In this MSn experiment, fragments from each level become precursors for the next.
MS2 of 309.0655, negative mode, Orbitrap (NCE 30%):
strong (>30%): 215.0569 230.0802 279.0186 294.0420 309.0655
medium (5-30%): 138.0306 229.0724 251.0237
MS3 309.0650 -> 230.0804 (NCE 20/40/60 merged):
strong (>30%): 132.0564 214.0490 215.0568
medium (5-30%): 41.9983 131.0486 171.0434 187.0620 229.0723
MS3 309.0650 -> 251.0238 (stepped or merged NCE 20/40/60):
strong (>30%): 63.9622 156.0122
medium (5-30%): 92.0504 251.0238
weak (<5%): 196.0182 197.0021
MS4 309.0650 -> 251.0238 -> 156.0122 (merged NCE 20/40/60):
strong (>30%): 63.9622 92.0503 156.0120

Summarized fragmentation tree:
C12H13N4O4S- -(C3H6O)-> C9H7N4O3S- -(C3HN3O)-> C6H6NO2S-
{"adduct": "[M-H]-", "formula": "C12H14N4O4S", "smiles": "c1nc(NS(=O)(=O)c2ccc(N)cc2)c(OC)c(OC)n1", "name": "Sulfadoxine"}
